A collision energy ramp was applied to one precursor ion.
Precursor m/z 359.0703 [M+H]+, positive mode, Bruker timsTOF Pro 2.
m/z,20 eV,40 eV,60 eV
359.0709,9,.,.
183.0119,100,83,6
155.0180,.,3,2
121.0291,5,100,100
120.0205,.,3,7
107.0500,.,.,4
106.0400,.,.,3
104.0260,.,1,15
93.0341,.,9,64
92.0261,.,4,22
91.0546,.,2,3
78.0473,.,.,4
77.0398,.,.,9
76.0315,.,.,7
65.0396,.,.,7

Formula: C17H14N2O5S
Smiles: CS(=O)(=O)c1ccc(-c2nc(-c3ccc4c(c3)OCCO4)no2)cc1
